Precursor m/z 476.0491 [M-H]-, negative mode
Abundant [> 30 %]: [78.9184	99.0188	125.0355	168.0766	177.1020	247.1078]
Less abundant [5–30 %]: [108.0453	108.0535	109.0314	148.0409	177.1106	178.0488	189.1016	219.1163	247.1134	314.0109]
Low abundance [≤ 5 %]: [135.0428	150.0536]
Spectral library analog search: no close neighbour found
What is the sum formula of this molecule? C20H20BrN3O6
What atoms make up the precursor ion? C20H19BrN3O6-
Which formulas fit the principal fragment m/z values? 247.1078 C13H15N2O3-, 168.0766 C7H10N3O2-, 125.0355 C5H5N2O2-, 99.0188 C3H3N2O2-, 78.9184 Br-
Annotation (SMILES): O=C(NCC(=O)N1CCN(C(=O)C2COc3ccccc3O2)CC1)c1ccc(Br)o1
Instrument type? Bruker timsTOF Pro 2
Energy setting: 40 eV
CCS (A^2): 202.4
